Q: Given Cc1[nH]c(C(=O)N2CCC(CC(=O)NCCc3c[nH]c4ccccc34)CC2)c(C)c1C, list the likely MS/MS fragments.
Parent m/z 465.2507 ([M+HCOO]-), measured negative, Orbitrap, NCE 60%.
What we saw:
44.9978 5
141.1031 62
284.1768 100
